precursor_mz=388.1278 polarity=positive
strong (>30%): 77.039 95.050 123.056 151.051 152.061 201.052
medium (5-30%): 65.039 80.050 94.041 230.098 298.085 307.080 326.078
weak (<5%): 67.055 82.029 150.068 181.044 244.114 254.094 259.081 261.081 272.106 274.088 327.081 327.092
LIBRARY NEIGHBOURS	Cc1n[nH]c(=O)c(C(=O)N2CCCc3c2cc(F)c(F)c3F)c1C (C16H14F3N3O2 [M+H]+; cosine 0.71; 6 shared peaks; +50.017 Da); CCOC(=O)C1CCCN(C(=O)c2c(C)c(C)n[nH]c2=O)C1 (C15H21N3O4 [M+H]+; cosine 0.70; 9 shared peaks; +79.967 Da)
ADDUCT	[M+H]+
NEUTRAL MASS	387.1195
CANDIDATE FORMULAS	C20H16F3N3O2 (+2.7 ppm), C14H24ClF6NS (-4.4 ppm), C10H22F5N5OS2 (+5.0 ppm), C19H24ClF2NOS (-7.7 ppm), C18H15F6N3 (+9.1 ppm); 129 CHNOPSFCl formulas within 10 ppm
FORMULA	C20H16F3N3O2
FRAGMENTS	201.052 C13H7F2+; 151.051 C7H7N2O2+; 77.039 C6H5+
SMILES	Cc1n[nH]c(=O)c(C(=O)Nc2ccc(-c3ccccc3)c(C(F)(F)F)c2)c1C
NAME	5,6-dimethyl-3-oxo-N-[2-(trifluoromethyl)-[1,1'-biphenyl]-4-yl]-2,3-dihydropyridazine-4-carboxamide
INSTRUMENT	Bruker timsTOF Pro 2
COLLISION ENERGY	60 eV
CCS	193.1
